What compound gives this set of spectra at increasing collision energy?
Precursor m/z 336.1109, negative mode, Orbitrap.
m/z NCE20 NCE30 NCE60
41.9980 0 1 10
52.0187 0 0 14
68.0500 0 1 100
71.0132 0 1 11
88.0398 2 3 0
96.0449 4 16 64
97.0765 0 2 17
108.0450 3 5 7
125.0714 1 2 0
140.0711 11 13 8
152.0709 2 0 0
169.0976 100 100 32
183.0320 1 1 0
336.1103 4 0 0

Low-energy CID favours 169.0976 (C8H13N2O2-), whereas high-energy CID favours 68.0500 (C4H6N-).
Adduct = [M-H]-
Fragments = 169.0976 C8H13N2O2-; 140.0711 C7H10NO2-; 97.0765 C5H9N2-; 96.0449 C5H6NO-; 71.0132 C3H3O2-; 68.0500 C4H6N-; 52.0187 C3H2N-
Formula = C16H20ClN3O3
Smiles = c1(Cl)ccccc1CNC(=O)N1CCC2(CC1)NC(=O)C(C)O2
Name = N-[(2-chlorophenyl)methyl]-2-methyl-3-oxo-1-oxa-4,8-diazaspiro[4.5]decane-8-carboxamide
